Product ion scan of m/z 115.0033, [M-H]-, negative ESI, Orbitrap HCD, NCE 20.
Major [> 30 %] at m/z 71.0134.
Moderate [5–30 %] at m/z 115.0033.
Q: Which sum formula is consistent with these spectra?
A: C4H4O4
Q: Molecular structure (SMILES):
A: C(=O)(O)C=CC(=O)O
Q: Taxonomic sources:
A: Arabidopsis thaliana, Caenorhabditis elegans and others
